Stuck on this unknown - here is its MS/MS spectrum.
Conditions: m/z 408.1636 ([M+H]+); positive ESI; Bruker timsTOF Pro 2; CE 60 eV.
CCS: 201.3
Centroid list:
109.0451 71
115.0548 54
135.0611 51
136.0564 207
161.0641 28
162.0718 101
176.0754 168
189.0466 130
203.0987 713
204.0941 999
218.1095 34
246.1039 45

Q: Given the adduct [M+H]+, what is the neutral mass? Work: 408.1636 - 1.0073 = 407.1563 Da.
Taking C22H19F2N5O from the 129 candidates at 10 ppm (+1.4 ppm error, RDBE 15).
Formulas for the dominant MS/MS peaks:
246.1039 C13H13FN3O+, loss of C9H7FN2
189.0466 C10H6FN2O+, loss of C12H14FN3
109.0451 C7H6F+, loss of C15H14FN5O; fluorobenzyl
Structural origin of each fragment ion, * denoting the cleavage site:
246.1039 *C(=O)NC(C)c1ccc(-n2ccnc2C)c(F)c1
189.0466 *C(=O)c1c[nH]nc1-c1ccccc1F
Identified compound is N-{1-[3-fluoro-4-(2-methyl-1H-imidazol-1-yl)phenyl]ethyl}-3-(2-fluorophenyl)-1H-pyrazole-4-carboxamide; C22H19F2N5O; Cc1nccn1-c1ccc(C(C)NC(=O)c2c[nH]nc2-c2ccccc2F)cc1F
